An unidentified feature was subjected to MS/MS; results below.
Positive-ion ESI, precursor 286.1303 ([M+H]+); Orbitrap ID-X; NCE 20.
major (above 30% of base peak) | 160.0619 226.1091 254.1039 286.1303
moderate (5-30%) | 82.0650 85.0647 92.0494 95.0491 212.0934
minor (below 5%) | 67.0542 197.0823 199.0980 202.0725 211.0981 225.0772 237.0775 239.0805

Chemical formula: C14H15N5O2
SMILES: COCC1(Cc2nc(-c3cccn4ncnc34)no2)CC1
